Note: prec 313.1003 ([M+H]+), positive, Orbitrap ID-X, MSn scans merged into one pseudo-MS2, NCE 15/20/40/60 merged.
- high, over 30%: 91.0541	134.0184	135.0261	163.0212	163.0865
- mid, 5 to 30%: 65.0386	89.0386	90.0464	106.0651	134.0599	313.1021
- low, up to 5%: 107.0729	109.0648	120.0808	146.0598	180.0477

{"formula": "C17H16N2O2S", "smiles": "Cc1ccccc1NC(=O)NCc1cc(-c2ccoc2)cs1"}
